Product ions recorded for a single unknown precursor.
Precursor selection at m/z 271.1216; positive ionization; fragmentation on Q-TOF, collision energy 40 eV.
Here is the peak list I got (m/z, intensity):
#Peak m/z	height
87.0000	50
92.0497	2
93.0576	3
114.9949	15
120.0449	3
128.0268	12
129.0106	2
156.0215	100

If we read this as [M+H]+, the neutral should be 271.1216 - 1.0073 = 270.1143 Da.
formula_candidates=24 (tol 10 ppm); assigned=C13H19ClN2O2; error=+3.0 ppm; rdbe=5
Here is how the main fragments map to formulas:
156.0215 C7H7ClNO+, loss of C6H13NO
128.0268 C6H7ClN+, loss of C7H13NO2
Here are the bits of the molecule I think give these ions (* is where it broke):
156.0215 *Cc1cnc(OC)c(Cl)c1
128.0268 *Cc1cnc(*)c(Cl)c1
Taken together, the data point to COc1ncc(CN2CCC(O)CC2C)cc1Cl (C13H19ClN2O2).
